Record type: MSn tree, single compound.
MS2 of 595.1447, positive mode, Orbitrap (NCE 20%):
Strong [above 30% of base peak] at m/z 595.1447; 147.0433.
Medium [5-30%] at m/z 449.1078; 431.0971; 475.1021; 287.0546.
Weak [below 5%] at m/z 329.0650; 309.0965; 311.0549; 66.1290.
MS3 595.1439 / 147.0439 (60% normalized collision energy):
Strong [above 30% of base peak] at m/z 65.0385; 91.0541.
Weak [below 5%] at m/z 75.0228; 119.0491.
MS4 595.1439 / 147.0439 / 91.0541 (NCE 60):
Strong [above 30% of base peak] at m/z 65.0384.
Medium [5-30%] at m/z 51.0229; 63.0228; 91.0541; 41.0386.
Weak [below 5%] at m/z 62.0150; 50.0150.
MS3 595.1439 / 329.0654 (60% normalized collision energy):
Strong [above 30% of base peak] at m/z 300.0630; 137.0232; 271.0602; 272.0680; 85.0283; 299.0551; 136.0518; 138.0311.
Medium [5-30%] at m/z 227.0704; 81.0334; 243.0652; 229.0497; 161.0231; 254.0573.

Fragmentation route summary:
C30H27O13+, minus C21H20O11 gives C9H7O2+, minus C2O2 gives C7H7+
C30H27O13+, minus C13H14O6 gives C17H13O7+
Adduct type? [M+H]+. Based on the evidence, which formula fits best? C30H26O13. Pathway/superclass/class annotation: Shikimates and Phenylpropanoids > Flavonoids > Flavones. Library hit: Orientin-2''-O-p-trans-coumarate. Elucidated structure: O=C(C=Cc1ccc(O)cc1)OC1C(c2c(O)cc(O)c3c(=O)cc(-c4ccc(O)c(O)c4)oc23)OC(CO)C(O)C1O. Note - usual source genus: Trigonella.
